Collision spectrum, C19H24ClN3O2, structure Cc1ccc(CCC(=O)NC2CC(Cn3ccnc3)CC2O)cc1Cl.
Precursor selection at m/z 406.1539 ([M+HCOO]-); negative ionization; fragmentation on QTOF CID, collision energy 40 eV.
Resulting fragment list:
**MAJOR** 196.054 [C10H11ClNO-] / 360.148 [C19H23ClN3O2-] / 67.030 [C3H3N2-] / 358.132 / 290.095
**MODERATE** 342.138 [C19H21ClN3O-] / 160.077 [C10H10NO-] / 179.027 [C10H8ClO-] / 178.099 [C9H12N3O-] / 237.057
**MINOR** 274.101 [C16H17ClNO-] / 292.112 [C16H19ClNO2-] / 181.043 [C10H10ClO-]
CCS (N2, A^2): 199.4
